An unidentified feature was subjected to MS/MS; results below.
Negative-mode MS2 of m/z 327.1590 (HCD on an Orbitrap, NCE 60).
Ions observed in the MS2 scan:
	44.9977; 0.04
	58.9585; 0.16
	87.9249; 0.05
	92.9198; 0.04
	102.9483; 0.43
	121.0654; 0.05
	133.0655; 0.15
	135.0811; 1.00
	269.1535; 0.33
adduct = [M-H]-
formula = C20H24O4
name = Sobetirome
smiles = c1c(OCC(=O)O)cc(C)c(Cc2ccc(O)c(C(C)C)c2)c1C
